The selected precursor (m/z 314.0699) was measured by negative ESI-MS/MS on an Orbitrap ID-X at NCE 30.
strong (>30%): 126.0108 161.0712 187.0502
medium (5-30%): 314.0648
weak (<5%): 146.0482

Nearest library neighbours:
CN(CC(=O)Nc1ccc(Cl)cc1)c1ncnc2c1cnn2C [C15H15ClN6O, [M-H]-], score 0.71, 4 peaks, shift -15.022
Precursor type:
[M-H]-
Exact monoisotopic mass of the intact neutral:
315.0775
Formula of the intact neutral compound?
C16H14ClN3O2
Propose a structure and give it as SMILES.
CN1C(=O)Cc2cc(NC(=O)Nc3cccc(Cl)c3)ccc21
